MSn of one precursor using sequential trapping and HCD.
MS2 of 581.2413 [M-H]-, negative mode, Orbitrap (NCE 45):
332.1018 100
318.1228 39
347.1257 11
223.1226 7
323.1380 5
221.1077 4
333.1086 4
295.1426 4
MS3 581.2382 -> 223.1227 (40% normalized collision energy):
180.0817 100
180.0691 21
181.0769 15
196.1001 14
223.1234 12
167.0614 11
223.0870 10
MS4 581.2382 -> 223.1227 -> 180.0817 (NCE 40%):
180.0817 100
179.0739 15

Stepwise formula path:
C33H33N4O6- -(C18H18N2O6)-> C15H15N2- -(C2H5N)-> C13H10N-
Candidate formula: C33H34N4O6. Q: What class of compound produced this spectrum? Organoheterocyclic compounds > Indoles and derivatives > Pyrroloindoles. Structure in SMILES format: COC1C2(O)C(=O)N3C=CC(C)(C)c4[nH]c5ccccc5c4C=C3C(=O)N2C23C(CO)C(C)(C)N2c2ccccc2C13O. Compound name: Okaramine D.
